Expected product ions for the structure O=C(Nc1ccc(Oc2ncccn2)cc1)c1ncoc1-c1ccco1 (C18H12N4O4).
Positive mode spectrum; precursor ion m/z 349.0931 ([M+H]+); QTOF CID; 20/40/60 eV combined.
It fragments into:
78.034	8.7
95.013	5.2
106.029	53.2
134.024	6.5
162.019	100.0
349.094	11.9
CCS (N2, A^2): 182.9
